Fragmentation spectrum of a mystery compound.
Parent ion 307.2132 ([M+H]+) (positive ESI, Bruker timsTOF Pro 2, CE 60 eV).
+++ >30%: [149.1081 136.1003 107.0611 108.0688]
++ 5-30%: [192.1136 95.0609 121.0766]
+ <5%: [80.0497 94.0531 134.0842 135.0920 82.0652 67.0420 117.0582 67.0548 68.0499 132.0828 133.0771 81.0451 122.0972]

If [M+H]+ is correct, the neutral compound is 307.2132 - 1.0073 = 306.2059 Da.
Note: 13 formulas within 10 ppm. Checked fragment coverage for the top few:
C9H26N10S -1.1 ppm, 37%
C16H26N4O2 +1.1 ppm, 99%
C9H23FN10O +6.2 ppm, 45%
C14H25F3N4 +9.1 ppm, 37%
C12H22N10 +9.9 ppm, 92%
Record: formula C16H26N4O2; mass accuracy +1.1 ppm; RDBE 6; chosen by fragment support.
Diagnostic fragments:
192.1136 C10H14N3O+, loss of C6H13NO
149.1081 C9H13N2+, loss of C7H14N2O2
136.1003 C8H12N2+, loss of C8H15N2O2
121.0766 C7H9N2+, loss of C9H18N2O2
108.0688 C6H8N2+, loss of C10H19N2O2
107.0611 C6H7N2+, loss of C10H20N2O2
95.0609 C5H7N2+, loss of C11H20N2O2
94.0531 C5H6N2+, loss of C11H21N2O2
80.0497 C5H6N+, loss of C11H21N3O2
Fragmentation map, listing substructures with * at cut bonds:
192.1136 *C(=O)NCCc1cn2c(n1)CCCC2
149.1081 *CCc1cn2c(n1)CCCC2
136.1003 *Cc1cn2c(n1)CCCC2
121.0766 *c1cn2c(n1)CCCC2
The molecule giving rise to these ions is COC1(CNC(=O)NCCc2cn3c(n2)CCCC3)CCC1 (C16H26N4O2).
